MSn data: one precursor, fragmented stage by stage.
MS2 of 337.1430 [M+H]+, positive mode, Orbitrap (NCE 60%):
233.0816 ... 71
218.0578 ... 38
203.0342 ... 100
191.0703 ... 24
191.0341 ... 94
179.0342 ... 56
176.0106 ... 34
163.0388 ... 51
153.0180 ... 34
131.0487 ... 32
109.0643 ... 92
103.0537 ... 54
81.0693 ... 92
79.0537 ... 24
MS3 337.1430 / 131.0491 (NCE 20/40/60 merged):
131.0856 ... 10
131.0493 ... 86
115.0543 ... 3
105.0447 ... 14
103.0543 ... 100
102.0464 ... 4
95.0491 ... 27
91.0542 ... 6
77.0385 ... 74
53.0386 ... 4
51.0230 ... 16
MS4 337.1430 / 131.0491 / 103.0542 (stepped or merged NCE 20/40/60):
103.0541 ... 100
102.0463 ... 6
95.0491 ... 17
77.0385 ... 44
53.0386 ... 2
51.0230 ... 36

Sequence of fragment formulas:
C21H21O4+, minus C12H14O3 gives C9H7O+, minus CO gives C8H7+
What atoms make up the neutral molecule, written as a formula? C21H20O4. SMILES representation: COc1cc2c(c3c1C(=O)CC(c1ccccc1)O3)C1C(O2)C1(C)C.
